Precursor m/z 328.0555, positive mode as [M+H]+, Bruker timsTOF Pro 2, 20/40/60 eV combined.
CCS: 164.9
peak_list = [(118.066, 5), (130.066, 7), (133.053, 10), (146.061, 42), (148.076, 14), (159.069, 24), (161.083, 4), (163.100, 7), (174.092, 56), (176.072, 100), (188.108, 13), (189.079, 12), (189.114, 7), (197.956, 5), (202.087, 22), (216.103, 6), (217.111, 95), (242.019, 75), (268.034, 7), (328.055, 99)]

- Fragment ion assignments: 242.019 C10H13BrNO+, 217.111 C13H15NO2+, 202.087 C12H12NO2+, 176.072 C10H10NO2+, 174.092 C11H12NO+, 159.069 C10H9NO+, 148.076 C9H10NO+, 146.061 C9H8NO+
- Which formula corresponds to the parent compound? C14H18BrNO3
- Resolved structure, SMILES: COC(C)C(=O)N1CC(C)(C)Oc2cc(Br)ccc21
